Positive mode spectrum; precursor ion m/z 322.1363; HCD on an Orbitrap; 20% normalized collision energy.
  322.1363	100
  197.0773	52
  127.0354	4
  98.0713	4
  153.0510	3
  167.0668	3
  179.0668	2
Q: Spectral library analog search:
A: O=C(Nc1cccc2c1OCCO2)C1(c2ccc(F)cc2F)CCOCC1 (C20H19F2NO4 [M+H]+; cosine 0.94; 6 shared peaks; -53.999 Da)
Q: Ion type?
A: [M+H]+
Q: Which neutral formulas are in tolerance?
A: C16H17F2N3O2 (+0.4 ppm), C18H21ClFNO (-1.7 ppm), C21H20ClN (+1.9 ppm), C11H17F6N3O (+4.5 ppm); 22 CHNOPSFCl formulas within 5 ppm
Q: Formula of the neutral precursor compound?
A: C16H17F2N3O2
Q: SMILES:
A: Cn1cc(NC(=O)C2(c3ccc(F)cc3F)CCOCC2)cn1
Q: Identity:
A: 4-(2,4-difluorophenyl)-N-(1-methyl-1H-pyrazol-4-yl)oxane-4-carboxamide
